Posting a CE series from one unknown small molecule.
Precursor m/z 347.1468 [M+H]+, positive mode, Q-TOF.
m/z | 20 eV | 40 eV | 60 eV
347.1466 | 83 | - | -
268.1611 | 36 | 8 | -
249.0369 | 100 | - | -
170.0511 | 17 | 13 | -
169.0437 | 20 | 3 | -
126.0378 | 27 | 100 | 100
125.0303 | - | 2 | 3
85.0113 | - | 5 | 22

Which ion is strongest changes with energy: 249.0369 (C8H13N2O3S2+) at the low end, 126.0378 (C6H8NS+) at the high end.
Question: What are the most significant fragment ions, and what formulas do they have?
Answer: 268.1611 C14H24N2OS+; 249.0369 C8H13N2O3S2+; 170.0511 C7H10N2OS+; 169.0437 C7H9N2OS+; 126.0378 C6H8NS+
Question: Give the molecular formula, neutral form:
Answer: C15H26N2O3S2
Question: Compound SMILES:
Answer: N(C(=O)Cc1sc(CS(C)(=O)=O)nc1C)C(CC)(CC)CC
